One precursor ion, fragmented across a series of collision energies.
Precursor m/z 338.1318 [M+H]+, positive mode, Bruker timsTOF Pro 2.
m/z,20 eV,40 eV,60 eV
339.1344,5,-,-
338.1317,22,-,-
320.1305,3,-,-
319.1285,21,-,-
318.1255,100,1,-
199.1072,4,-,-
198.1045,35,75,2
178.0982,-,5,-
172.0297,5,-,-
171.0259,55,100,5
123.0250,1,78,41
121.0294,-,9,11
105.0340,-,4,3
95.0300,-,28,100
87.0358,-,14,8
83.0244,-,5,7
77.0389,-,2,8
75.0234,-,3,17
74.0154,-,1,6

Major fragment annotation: 318.1255 C16H17FN3O3+, 171.0259 C8H5F2O2+, 75.0234 C6H3+. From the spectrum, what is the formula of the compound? C16H17F2N3O3. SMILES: N1(C(=O)c2ccccc2OC(F)F)CCC(c2nc(C)no2)CC1. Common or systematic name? 1-[2-(difluoromethoxy)benzoyl]-4-(3-methyl-1,2,4-oxadiazol-5-yl)piperidine.
